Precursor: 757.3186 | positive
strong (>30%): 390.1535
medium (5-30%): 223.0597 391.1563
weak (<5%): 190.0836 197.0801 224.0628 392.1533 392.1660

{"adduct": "[2M+Na]+", "neutral_mass": "367.1644", "formula": "C19H21N5O3", "fragments": "390.1535 C19H21N5NaO3+", "smiles": "CC(CO)(NC(=O)Nc1ccn(Cc2ccccn2)n1)c1cccc(O)c1", "instrument": "Bruker timsTOF Pro 2", "collision_energy": "stepped 20/40/60 eV", "ccs": "259.0"}
